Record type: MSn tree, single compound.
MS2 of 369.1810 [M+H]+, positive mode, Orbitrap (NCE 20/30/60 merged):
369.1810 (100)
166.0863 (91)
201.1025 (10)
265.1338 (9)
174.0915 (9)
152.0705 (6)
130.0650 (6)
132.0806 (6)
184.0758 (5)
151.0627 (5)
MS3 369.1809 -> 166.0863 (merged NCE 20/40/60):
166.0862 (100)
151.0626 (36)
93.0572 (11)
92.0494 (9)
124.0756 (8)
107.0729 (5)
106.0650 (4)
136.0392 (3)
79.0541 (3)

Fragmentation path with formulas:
C21H25N2O4+ -(C12H13NO2)-> C9H12NO2+
MolecularFormula: C21H24N2O4
What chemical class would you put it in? Alkaloids and derivatives > Macroline alkaloids
Compound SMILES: CC=C1CN2C3Cc4c([nH]c5ccccc45)C2(O)CC1C3(CO)C(=O)OC
Common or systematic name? 19Z-16-epi-Voacarpine
